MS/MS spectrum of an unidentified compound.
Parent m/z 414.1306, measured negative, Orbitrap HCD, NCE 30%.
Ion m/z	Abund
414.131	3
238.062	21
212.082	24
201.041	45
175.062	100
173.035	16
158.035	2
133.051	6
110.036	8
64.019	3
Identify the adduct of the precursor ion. [M-H]-. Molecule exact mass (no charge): 415.1393. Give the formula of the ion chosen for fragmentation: C21H16N7O3-. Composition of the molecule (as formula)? C21H17N7O3. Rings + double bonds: 17. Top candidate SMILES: Cc1c(C(=O)Nc2cccc(C(=O)Nc3ccncc3)c2)cnn1-c1ccc(=O)[nH]n1.
